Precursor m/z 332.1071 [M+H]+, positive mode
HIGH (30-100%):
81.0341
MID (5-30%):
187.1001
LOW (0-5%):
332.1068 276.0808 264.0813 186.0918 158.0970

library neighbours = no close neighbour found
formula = C16H17N3O3S
fragments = 187.1001 C12H13NO+; 81.0341 C5H5O+
smiles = Cc1ccc(N(Cc2ccco2)S(=O)(=O)c2cn(C)cn2)cc1
instrument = Bruker timsTOF Pro 2
collision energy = stepped 20/40/60 eV
ccs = 172.0
